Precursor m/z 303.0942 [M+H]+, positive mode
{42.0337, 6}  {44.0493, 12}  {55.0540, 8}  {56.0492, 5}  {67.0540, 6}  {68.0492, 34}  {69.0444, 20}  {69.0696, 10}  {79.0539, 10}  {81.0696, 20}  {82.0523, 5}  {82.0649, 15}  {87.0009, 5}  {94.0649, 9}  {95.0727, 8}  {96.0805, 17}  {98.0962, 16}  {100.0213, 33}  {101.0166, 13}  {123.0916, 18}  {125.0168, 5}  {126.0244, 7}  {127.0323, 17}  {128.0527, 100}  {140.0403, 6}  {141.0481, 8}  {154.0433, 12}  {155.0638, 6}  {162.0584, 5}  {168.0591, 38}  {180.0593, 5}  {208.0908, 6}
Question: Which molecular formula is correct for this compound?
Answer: C11H18N4O2S2
Question: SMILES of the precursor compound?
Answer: NS(=O)(=O)CC1CCCN(c2nc(C3CC3)ns2)C1
Question: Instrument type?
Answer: Orbitrap ID-X
Question: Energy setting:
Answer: NCE 60%
